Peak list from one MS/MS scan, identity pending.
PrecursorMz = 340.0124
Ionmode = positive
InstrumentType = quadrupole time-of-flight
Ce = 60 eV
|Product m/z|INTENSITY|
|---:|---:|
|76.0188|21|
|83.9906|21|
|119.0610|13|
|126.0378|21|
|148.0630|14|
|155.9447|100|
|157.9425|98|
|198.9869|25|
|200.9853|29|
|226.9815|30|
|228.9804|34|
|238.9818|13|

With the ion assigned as [M+H]+, the free molecule has mass 340.0124 - 1.0073 = 339.0051.
Elemental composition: C13H14BrN3OS, +3.0 ppm, RDBE 8.
The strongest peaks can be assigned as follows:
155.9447 C5H3BrN+, loss of C8H12N2OS
126.0378 C6H8NS+, loss of C7H7BrN2O
119.0610 C7H7N2+, loss of C6H8BrNOS
83.9906 C3H2NS+, loss of C10H13BrN2O
76.0188 C5H2N+, loss of C8H13BrN2OS
Pretty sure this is CC(C)c1ncc(C(=O)N(C)c2ccc(Br)cn2)s1 - formula checks out as C13H14BrN3OS.
